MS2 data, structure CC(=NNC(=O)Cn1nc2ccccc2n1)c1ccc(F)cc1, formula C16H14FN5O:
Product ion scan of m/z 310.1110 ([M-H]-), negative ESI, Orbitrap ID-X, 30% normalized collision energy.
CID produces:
strong (>30%): 118.0400
medium (5-30%): 226.1021 92.0497 189.0455 177.0456
weak (<5%): 310.1088 121.0449
